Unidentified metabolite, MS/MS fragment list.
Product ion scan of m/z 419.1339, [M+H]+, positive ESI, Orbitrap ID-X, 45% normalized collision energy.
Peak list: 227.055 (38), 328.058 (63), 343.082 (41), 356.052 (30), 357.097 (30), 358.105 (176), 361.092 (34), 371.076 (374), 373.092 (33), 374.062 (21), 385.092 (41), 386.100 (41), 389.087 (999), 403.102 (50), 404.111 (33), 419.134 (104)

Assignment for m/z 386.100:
C20H18O8+
Which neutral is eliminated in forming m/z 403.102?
CH4
Neutral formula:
C21H22O9
Degree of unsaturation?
11
Present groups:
phenol; methoxy; benzene ring
Structure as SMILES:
COc1cc(-c2cc(=O)c3c(O)c(OC)c(OC)c(OC)c3o2)cc(OC)c1OC
Library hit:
Gardenin A
